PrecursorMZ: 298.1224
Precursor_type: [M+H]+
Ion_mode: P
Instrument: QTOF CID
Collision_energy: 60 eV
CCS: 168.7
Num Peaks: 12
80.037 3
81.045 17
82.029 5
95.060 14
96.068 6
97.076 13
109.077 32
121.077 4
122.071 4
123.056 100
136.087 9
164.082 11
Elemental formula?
C13H19N3O3S
Contained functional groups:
amide, pyrazole
SMILES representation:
C1CS(=O)(=O)CC1N(CC=C)C(=O)c1cc(C)nn1C
